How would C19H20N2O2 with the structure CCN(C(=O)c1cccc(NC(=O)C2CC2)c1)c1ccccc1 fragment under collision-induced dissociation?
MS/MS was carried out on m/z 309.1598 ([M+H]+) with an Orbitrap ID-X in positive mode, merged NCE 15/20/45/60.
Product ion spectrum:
strong (>30%): 188.0705 [C11H10NO2+] 309.1597 [C19H21N2O2+]
medium (5-30%): 69.0334 [C4H5O+] 120.0442 [C7H6NO+] 160.0756 [C10H10NO+] 178.0862
weak (<5%): 92.0493 [C6H6N+] 94.0286 115.0541 117.0572 [C8H7N+] 132.0443 [C8H6NO+] 132.0807 [C9H10N+] 148.0755 [C9H10NO+]
